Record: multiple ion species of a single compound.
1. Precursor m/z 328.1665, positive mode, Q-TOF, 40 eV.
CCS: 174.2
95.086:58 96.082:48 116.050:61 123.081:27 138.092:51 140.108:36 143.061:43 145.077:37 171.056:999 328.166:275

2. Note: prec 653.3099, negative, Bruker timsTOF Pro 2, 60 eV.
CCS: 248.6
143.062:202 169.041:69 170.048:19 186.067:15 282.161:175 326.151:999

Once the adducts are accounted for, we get 327.1592 from 328.1665 as [M+H]+, 327.1586 from 653.3099 as [2M-H]-.
- Which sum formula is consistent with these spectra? C18H21N3O3
- Peak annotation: from the [2M-H]- precursor, 326.151 C18H20N3O3-; 282.161 C17H20N3O-; 169.041 C10H5N2O-; 143.062 C9H7N2-
- SMILES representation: O=C(O)CCC1CCCN(C(=O)c2cncn2-c2ccccc2)C1
